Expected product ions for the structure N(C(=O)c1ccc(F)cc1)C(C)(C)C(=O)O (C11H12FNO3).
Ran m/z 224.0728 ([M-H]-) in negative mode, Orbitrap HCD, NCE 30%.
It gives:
above 30% of base peak | 95.030 [C6H4F-] / 180.082 [C10H11FNO-] / 224.072 [C11H11FNO3-]
5-30% | 85.029 [C4H5O2-] / 93.034 / 138.035
below 5% | 41.998 [CNO-] / 139.020
